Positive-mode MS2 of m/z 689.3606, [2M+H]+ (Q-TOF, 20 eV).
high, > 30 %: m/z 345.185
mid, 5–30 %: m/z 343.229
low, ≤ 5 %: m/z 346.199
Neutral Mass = 344.1761
Formula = C17H21FN6O
